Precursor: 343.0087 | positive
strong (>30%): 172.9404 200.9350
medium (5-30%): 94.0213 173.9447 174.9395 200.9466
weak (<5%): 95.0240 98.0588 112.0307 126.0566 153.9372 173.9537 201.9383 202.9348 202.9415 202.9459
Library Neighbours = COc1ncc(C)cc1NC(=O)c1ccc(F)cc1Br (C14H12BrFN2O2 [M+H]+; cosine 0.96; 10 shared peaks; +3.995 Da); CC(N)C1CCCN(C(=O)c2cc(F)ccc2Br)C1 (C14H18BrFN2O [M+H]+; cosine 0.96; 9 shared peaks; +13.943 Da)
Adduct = [M+H]+
Neutral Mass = 342.0015
Formula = C13H12BrFN2O3
Fragments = 200.9350 C7H3BrFO+; 172.9404 C6H3BrF+; 94.0213 C6H3F+
Smiles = O=C(NCCN1C(=O)CCC1=O)c1cc(Br)ccc1F
Instrument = Bruker timsTOF Pro 2
Collision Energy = 60 eV
Ccs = 167.1
